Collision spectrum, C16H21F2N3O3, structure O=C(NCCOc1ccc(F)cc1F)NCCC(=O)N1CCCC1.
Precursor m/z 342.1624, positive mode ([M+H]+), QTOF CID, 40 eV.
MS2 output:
strong (30-100%): 126.092 [C7H12NO+]	169.098 | medium (5-30%): 72.082 [C4H10N+]	98.061 [C5H8NO+]	114.092 [C6H12NO+]	143.119 [C7H15N2O+]	174.074 [C8H10F2NO+]
CCS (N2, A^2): 177.6
